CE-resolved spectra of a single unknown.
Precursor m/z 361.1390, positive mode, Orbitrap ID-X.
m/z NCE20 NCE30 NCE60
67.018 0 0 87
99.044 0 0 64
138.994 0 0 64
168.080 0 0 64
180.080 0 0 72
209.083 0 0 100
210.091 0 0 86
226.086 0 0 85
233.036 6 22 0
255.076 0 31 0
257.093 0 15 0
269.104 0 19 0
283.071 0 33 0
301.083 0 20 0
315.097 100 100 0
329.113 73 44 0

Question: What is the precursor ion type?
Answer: [M+H]+
Question: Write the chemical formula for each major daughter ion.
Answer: 329.113 C17H17N2O5+; 315.097 C16H15N2O5+; 301.083 C15H13N2O5+; 283.071 C15H11N2O4+; 269.104 C16H15NO3+; 255.076 C14H11N2O3+; 226.086 C14H12NO2+; 210.091 C14H12NO+
Question: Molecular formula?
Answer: C18H20N2O6
Question: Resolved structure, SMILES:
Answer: CCOC(=O)C1=C(C)NC(C)=C(C(=O)OC)C1c1cccc([N+](=O)[O-])c1
Question: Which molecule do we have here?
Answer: nitrendipine
